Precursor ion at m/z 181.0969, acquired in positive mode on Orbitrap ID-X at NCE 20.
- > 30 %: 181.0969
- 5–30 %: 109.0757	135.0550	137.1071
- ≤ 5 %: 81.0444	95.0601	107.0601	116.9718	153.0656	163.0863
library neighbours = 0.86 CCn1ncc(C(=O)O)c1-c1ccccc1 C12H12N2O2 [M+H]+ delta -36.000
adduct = [M+H]+
candidate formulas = C9H12N2O2 (-1.4 ppm), C4H13ClN6 (+3.3 ppm)
formula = C9H12N2O2
fragments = 137.1071 C8H13N2+, 135.0550 C7H7N2O+, 109.0757 C6H9N2+
name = 5-cyclopropyl-1-ethyl-1H-pyrazole-4-carboxylic acid
smiles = CCn1ncc(C(=O)O)c1C1CC1
